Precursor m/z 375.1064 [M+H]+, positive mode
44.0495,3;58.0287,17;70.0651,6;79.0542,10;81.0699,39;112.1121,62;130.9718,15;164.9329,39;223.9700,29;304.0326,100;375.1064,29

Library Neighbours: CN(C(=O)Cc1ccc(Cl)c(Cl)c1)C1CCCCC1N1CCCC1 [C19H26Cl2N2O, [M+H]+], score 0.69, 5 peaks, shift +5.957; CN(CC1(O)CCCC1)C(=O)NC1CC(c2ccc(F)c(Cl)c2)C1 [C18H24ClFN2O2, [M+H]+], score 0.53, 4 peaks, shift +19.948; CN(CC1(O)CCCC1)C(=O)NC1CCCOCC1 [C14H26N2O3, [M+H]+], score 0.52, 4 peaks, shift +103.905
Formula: C17H24Cl2N2OS
Fragments: 304.0326 C13H16Cl2NOS+; 223.9700 C7H8Cl2NOS+; 164.9329 C5H3Cl2S+; 130.9718 C5H4ClS+; 112.1121 C7H14N+; 81.0699 C6H9+; 79.0542 C6H7+; 58.0287 C2H4NO+
Rdbe: 6
Smiles: CN(C(=O)Cc1cc(Cl)sc1Cl)C1CCCCC1N1CCCC1
Instrument: Orbitrap ID-X, MSn scans merged into one pseudo-MS2
Collision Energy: NCE 20/30/40/60 merged
